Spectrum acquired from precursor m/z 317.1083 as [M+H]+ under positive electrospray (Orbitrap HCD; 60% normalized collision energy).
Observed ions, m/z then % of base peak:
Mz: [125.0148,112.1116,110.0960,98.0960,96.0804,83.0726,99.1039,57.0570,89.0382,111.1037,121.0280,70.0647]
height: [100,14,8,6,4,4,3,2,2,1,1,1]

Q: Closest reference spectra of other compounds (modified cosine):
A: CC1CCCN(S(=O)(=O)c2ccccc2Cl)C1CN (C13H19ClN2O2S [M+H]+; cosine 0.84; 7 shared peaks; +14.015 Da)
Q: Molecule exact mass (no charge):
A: 316.1012
Q: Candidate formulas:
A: C14H21ClN2O2S (-0.6 ppm), C9H22Cl2N6S (+2.1 ppm), C10H22FN2O4PS (-3.7 ppm), C8H16F3N6O2P (-4.5 ppm); 32 CHNOPSFCl formulas within 5 ppm
Q: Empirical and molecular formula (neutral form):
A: C14H21ClN2O2S
Q: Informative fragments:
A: 125.0148 = chlorobenzyl
Q: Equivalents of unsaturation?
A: 5
Q: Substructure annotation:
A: tertiary amine, sulfonamide, benzene ring, piperidine, aryl chloride
Q: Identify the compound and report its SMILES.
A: CN1CCC(CNS(=O)(=O)Cc2ccccc2Cl)CC1
